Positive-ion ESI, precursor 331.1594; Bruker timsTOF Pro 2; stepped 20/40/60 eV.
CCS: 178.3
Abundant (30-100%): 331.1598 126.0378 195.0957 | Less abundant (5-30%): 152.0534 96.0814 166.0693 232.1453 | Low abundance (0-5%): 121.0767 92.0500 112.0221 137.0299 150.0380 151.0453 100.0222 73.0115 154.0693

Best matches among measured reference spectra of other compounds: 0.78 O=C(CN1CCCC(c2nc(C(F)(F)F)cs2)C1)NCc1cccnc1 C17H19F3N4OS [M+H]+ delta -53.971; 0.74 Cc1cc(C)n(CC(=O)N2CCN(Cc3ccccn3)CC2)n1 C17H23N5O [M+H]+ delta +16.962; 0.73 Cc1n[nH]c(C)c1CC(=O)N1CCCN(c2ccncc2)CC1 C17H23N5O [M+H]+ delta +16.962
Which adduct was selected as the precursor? [M+H]+
Possible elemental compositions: C12H26O10 (-1.4 ppm), C17H28ClO2P (+1.8 ppm), C17H22N4OS (+2.1 ppm), C19H20F2N2O (-6.8 ppm), C13H24F2O7 (+9.4 ppm); 45 CHNOPSFCl formulas within 10 ppm
Formula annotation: C17H22N4OS
Which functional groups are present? amide, tertiary amine, pyridine, piperidine, thiazole
Top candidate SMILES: Cc1csc(C2CCCN(CC(=O)NCc3cccnc3)C2)n1
